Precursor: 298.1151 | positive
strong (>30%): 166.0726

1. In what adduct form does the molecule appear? [M]+
2. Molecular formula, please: C11H16N5O5+
3. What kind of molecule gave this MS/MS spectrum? Purine nucleosides
4. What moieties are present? alcohol; imidazole; pyrimidine
5. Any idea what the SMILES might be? Cn1c[n+](C2OC(CO)C(O)C2O)c2[nH]c(N)nc(=O)c21
6. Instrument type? Orbitrap ID-X
7. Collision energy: NCE 15%
